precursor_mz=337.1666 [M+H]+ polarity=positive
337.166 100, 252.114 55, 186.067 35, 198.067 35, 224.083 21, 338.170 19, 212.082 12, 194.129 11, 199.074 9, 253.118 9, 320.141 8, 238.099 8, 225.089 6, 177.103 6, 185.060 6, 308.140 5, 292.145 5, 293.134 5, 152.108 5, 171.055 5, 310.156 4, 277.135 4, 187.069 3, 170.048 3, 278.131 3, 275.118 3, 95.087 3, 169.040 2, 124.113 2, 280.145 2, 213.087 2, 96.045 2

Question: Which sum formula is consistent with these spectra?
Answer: C19H20N4O2
Question: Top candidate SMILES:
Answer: c1(N2CCCCC2C2CNC(=O)C2)ncnc2c1oc1ccccc12
Question: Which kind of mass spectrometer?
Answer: Bruker timsTOF Pro 2
Question: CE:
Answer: 40 eV
Question: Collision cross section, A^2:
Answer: 177.8
